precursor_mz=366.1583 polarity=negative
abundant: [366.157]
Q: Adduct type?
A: [M+Cl]-
Q: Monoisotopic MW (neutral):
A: 331.1896
Q: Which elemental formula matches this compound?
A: C18H25N3O3
Q: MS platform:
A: Orbitrap ID-X
Q: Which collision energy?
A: 15% (normalized)
